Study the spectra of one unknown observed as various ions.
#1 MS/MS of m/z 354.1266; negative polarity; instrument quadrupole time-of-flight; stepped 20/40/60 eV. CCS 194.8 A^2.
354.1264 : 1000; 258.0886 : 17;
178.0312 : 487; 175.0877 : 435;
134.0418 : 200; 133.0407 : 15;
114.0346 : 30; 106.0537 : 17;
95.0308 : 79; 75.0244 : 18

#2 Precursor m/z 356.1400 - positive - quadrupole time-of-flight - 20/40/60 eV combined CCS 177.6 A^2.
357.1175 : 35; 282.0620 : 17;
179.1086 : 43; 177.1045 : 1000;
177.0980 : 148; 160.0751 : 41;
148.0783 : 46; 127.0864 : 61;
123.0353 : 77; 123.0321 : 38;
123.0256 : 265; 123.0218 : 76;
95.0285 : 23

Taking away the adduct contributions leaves 355.1339 from 354.1266 as [M-H]-, 355.1327 from 356.1400 as [M+H]+.
FORMULA	C19H18FN3O3
FRAGMENTS	from the [M-H]- precursor, 178.0312 C9H5FNO2-, 175.0877 C10H11N2O-, 134.0418 C8H5FN-, 95.0308 C6H4F-
SMILES	O=C(CNC(=O)c1cccc(F)c1)Nc1ccc(N2CCCC2=O)cc1
NAME	2-[(3-fluorophenyl)formamido]-N-[4-(2-oxopyrrolidin-1-yl)phenyl]acetamide
